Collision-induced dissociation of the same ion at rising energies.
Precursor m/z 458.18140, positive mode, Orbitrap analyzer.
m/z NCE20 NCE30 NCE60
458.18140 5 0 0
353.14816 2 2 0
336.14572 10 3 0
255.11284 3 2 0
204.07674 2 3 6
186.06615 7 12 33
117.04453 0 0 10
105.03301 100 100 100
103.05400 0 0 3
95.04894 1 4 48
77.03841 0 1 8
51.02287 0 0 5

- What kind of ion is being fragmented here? [M+H]+
- What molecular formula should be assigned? C25H23N5O4
- Which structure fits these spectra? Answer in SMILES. COc1cc(NC(=O)c2nn(-c3ccccc3)nc2C)c(OC)cc1NC(=O)c1ccccc1
